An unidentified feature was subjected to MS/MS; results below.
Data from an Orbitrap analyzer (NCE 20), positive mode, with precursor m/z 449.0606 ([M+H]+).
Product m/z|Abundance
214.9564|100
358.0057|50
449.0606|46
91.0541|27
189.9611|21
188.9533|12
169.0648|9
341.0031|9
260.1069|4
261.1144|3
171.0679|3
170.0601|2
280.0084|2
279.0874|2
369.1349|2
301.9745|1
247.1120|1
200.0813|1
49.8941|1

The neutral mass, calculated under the [M+H]+ assumption, is 449.0606 - 1.0073 = 448.0533 Da.
Allowing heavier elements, C22H17BrN4O2 fits at -0.4 ppm (RDBE 16).
Interpreting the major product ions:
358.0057 C15H11BrN4O2+, loss of C7H7
214.9564 C5H4BrN4O+, loss of C17H14O
189.9611 C4H5BrN3O+, loss of C18H13NO
188.9533 C4H4BrN3O+, loss of C18H14NO
91.0541 C7H7+, loss of C15H11BrN4O2; benzyl/tropylium
The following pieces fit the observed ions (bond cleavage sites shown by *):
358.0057 *Oc1ccc2ccccc2c1C=NNc1cn[nH]c(=O)c1Br
214.9564 *C=NNc1cn[nH]c(=O)c1Br
189.9611 *Nc1cn[nH]c(=O)c1Br
188.9533 *Nc1cn[nH]c(=O)c1Br
Structure: O=c1[nH]ncc(NN=Cc2c(OCc3ccccc3)ccc3ccccc23)c1Br (C22H17BrN4O2).
